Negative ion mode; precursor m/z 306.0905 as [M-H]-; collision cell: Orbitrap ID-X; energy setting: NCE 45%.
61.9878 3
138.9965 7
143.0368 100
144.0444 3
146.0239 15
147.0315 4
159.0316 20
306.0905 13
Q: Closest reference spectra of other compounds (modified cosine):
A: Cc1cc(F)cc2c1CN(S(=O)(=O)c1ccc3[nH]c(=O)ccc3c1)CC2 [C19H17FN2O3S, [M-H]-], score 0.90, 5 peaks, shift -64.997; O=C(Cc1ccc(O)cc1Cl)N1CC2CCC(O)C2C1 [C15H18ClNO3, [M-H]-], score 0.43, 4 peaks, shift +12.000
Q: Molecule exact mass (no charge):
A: 307.0991
Q: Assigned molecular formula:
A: C14H17N3O3S
Q: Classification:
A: Organoheterocyclic compounds > Isoquinolines and derivatives > Isoquinolones and derivatives
Q: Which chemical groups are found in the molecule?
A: secondary amine, sulfonamide, benzene ring, pyridine
Q: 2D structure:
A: O=c1[nH]ccc2c(S(=O)(=O)N3CCCNCC3)cccc12
Q: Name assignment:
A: Hydroxyfasudil
